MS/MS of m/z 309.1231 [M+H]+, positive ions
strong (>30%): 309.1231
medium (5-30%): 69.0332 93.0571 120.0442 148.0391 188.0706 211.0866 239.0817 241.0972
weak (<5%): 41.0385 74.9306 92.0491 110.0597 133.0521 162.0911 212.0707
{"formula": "C18H16N2O3", "smiles": "Cc1ccc2c(c1)NC(=O)c1cc(NC(=O)C3CC3)ccc1O2", "instrument": "Orbitrap ID-X", "collision_energy": "stepped or merged NCE 20/45/60"}
